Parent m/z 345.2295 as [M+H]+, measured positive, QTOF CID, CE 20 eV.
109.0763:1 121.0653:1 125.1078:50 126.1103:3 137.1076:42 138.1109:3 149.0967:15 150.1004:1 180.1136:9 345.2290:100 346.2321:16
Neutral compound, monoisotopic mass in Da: 344.2212
Candidate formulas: C17H33N2O3P (-1.9 ppm), C19H28N4O2 (+2.9 ppm), C18H32O6 (+6.8 ppm), C16H32N4O2S (-6.9 ppm); 22 CHNOPSFCl formulas within 10 ppm
What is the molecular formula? C19H28N4O2
Chemical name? 1-[1-(4-ethoxyphenyl)ethyl]-3-[(1-ethyl-3,5-dimethyl-1H-pyrazol-4-yl)methyl]urea
Can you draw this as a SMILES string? CCOc1ccc(C(C)NC(=O)NCc2c(C)nn(CC)c2C)cc1
